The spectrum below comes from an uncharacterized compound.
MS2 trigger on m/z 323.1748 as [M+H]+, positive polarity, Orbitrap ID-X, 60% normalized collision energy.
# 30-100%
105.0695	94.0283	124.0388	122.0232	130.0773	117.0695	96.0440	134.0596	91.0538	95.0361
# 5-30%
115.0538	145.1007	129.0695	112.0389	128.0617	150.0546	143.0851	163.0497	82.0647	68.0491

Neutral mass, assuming [M+H]+: 323.1748 - 1.0073 = 322.1675 Da.
We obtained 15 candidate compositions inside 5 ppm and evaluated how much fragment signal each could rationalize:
C10H20F2N8O2 -0.6 ppm, 69%
C20H22N2O2 -1.9 ppm, 100%
C11H24FN6O2P -2.2 ppm, 63%
C13H19FN8O +2.9 ppm, 75%
Formula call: C20H22N2O2 | -1.9 ppm | RDBE 11
The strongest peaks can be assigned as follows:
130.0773 C10H10+, loss of C10H13N2O2
124.0388 C6H6NO2+, loss of C14H17N
122.0232 C6H4NO2+, loss of C14H19N
105.0695 C8H9+, loss of C12H14N2O2
94.0283 C5H4NO+, loss of C15H19NO
Assign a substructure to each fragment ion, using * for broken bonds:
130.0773 *c1ccccc1C1CC(*)C1
124.0388 *C(=O)c1cncc(O)c1
122.0232 *C(=O)c1cncc(O)c1
105.0695 *C(*)c1ccccc1C
The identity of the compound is c1ncc(C(=O)N(C2CC2)C2CC(c3ccccc3C)C2)cc1O, formula C20H22N2O2.
